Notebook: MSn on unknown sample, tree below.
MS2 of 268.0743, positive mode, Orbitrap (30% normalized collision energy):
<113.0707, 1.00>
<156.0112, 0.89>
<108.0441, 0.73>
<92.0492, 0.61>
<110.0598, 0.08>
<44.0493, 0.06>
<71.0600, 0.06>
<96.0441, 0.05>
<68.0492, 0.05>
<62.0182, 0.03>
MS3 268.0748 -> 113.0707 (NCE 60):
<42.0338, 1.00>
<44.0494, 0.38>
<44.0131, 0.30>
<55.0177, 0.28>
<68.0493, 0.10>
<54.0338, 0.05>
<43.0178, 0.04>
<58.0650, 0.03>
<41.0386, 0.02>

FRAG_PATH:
C11H14N3O3S+ -(C6H5NO2S)-> C5H9N2O+
Fragmented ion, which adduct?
[M+H]+
What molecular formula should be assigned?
C11H13N3O3S
Which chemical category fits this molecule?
Benzenoids > Benzene and substituted derivatives > Benzenesulfonamides
Q: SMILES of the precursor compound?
c1(NS(=O)(=O)c2ccc(N)cc2)onc(C)c1C
Name:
sulfisoxazole
